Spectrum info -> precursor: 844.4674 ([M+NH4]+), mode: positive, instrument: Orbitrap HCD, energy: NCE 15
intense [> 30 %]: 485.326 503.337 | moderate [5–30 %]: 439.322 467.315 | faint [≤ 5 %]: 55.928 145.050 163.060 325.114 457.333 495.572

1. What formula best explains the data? C42H66O16
2. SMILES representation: C1=C2C3C(O)C(C)(C)CCC3(C(=O)OC3OC(COC4OC(CO)C(O)C(O)C4O)C(O)C(O)C3O)CCC2(C)C2(C)CCC3C(C)(CCC(O)C3(C)C(=O)O)C2C1
